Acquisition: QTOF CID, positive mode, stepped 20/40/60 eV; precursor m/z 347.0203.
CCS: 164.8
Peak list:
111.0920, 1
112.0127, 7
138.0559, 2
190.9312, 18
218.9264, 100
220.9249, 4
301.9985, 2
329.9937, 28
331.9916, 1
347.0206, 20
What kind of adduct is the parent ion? [M+H]+. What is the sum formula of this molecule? C13H13BrF2N2O2. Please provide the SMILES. CC1CN(C(=O)c2cc(Br)c(F)cc2F)CC1C(N)=O.
